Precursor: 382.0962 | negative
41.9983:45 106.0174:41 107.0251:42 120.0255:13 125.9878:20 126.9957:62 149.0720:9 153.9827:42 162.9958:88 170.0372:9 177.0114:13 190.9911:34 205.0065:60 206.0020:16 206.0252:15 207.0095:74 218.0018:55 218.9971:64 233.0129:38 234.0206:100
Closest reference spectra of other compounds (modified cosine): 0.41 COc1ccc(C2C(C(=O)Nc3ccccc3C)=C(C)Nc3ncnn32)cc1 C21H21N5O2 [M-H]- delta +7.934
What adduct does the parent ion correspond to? [M-H]-
Predicted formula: C20H18ClN3O3
Top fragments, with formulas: 205.0065 C11H6ClO2-; 162.9958 C9H4ClO-; 126.9957 C6H4ClO-
Enter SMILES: c1(OC)ccc(-c2ccc(C=NNC(=O)CNc3ccccc3)o2)cc1Cl
Substance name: 2-anilino-N'-{[5-(3-chloro-4-methoxyphenyl)-2-furyl]methylene}acetohydrazide
Which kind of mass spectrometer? Orbitrap ID-X
Collision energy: NCE 60
